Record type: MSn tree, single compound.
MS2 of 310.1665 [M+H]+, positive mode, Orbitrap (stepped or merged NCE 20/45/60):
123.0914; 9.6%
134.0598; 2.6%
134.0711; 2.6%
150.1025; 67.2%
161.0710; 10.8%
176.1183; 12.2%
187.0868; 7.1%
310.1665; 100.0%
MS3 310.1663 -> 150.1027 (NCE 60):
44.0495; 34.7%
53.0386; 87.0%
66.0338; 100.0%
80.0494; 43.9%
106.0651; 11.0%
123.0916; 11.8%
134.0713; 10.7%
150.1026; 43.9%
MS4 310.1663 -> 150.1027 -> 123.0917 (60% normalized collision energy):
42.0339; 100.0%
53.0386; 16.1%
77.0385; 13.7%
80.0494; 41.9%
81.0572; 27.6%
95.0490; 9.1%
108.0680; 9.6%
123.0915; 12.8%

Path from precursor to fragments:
C17H20N5O+ -(C9H8N2O)-> C8H12N3+ -(CHN)-> C7H11N2+
Which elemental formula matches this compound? C17H19N5O
Give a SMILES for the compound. Cc1ncnc(N2CCN(c3nc4ccccc4o3)CC2)c1C
